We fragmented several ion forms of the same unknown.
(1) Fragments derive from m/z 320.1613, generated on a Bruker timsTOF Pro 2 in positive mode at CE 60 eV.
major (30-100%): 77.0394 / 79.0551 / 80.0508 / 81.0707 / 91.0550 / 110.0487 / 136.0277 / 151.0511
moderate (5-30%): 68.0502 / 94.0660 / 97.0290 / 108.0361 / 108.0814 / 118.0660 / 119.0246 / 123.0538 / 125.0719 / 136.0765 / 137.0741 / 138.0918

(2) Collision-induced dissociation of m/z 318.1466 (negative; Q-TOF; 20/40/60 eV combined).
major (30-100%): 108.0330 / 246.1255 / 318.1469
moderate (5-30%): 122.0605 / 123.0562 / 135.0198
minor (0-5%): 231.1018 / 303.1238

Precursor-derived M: 319.1540 from 320.1613 as [M+H]+, 319.1539 from 318.1466 as [M-H]-.
- Molecular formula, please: C16H21N3O4
- Assigned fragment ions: from the [M-H]- precursor, 246.1255 C13H16N3O2-, 135.0198 C6H3N2O2-, 123.0562 C6H7N2O-, 122.0605 C7H8NO-, 108.0330 C5H4N2O-
- Tentative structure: COCC(=O)N1C2CCC1C(C(=O)Nc1ccc(OC)nc1)C2
